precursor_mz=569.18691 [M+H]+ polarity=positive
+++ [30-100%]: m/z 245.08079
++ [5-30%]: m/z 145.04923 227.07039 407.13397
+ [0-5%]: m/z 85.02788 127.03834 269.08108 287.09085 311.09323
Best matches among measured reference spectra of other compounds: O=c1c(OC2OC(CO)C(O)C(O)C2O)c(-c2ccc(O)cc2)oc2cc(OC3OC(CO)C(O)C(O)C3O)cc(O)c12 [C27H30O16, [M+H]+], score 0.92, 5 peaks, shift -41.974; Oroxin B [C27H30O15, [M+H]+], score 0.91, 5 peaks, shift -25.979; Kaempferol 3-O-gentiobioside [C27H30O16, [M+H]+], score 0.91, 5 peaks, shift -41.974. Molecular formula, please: C26H32O14. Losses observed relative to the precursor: C6H10O5 (an anhydrohexose) to 407.13397. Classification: Phenylpropanoids and polyketides > Stilbenes > Stilbene glycosides. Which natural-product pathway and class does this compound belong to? Shikimates and Phenylpropanoids / Stilbenoids. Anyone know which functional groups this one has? phenol, alcohol, glycoside, benzene ring. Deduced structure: OCC1OC(Oc2cc(O)cc(C=Cc3ccc(OC4OC(CO)C(O)C(O)C4O)cc3O)c2)C(O)C(O)C1O. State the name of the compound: Mulberroside A. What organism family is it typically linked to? Moraceae. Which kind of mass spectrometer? Orbitrap ID-X. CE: NCE 20%.
